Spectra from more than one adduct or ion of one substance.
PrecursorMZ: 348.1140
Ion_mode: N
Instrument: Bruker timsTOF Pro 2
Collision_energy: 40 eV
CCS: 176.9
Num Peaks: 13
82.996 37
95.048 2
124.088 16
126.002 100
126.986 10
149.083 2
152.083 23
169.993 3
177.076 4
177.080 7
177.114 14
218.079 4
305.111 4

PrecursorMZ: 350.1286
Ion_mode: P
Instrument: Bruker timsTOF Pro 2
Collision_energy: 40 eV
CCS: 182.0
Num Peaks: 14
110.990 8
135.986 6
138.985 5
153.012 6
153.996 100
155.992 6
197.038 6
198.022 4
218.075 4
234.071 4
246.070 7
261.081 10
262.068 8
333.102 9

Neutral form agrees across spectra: 349.1213 from 348.1140 as [M-H]-; 349.1213 from 350.1286 as [M+H]+.
formula: C15H19N5O3S
fragments: from the [M-H]- precursor, 177.114 C9H13N4-; 152.083 C7H10N3O-; 126.002 C5H4NOS-; 124.088 C6H10N3-; 82.996 C4H3S-
smiles: [nH]1nc(CCC)nc1C1CN(C(=O)c2cc(C(N)=O)cs2)CCO1
